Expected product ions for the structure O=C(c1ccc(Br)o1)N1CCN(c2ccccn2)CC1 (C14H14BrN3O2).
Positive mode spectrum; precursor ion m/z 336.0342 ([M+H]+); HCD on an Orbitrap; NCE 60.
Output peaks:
96.0440|2% C5H6NO+, 116.9330|5% C3H2Br+, 121.0755|14% C7H9N2+, 172.9229|100% C5H2BrO2+, 215.9652|8% C7H7BrNO2+
